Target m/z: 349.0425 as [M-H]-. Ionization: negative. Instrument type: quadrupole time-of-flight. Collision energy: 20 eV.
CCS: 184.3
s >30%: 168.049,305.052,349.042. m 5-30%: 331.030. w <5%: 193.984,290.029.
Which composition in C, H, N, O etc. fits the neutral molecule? C16H15ClN2O3S
Best-matching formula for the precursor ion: C16H14ClN2O3S-
Interpreted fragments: 331.030 C16H12ClN2O2S-; 305.052 C15H14ClN2OS-
Inferred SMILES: CC1(C(=O)O)CCCN1C(=O)c1csc(-c2ccc(Cl)cc2)n1
